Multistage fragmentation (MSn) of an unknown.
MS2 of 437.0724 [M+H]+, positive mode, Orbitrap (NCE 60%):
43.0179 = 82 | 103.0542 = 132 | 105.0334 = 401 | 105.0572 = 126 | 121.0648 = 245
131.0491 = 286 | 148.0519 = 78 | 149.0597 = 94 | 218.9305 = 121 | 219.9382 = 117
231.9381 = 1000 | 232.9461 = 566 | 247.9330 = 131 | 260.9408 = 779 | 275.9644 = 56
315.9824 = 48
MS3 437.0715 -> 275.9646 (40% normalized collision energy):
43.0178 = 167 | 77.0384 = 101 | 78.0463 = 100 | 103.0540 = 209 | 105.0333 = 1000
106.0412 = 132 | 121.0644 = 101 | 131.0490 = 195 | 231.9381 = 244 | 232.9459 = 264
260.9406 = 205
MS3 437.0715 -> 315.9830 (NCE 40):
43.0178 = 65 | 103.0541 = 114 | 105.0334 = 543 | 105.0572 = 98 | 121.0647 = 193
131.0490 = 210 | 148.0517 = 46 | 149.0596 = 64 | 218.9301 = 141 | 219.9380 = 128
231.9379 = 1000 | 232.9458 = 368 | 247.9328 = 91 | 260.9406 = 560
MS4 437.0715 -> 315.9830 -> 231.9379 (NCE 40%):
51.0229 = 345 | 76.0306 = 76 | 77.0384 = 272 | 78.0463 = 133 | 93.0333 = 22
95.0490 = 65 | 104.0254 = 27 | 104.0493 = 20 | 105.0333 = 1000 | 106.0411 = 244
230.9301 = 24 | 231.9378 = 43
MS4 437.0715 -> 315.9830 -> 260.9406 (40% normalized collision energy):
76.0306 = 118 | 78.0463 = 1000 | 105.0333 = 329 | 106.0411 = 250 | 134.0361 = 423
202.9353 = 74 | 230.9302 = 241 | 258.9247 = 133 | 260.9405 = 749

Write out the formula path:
C19H22IN2O2+ -(C10H13N2)-> C9H9IO2+
C19H22IN2O2+ -(C8H11N)-> C11H11INO2+ -(C4H6NO)-> C7H5IO+
C19H22IN2O2+ -(C8H11N)-> C11H11INO2+ -(C3H5N)-> C8H6IO2+
formula: C19H21IN2O2
name: (2-ethoxy-6-iodo-4-{[(2-phenylethyl)amino]methyl}phenoxy)acetonitrile
smiles: CCOc1cc(CNCCc2ccccc2)cc(I)c1OCC#N
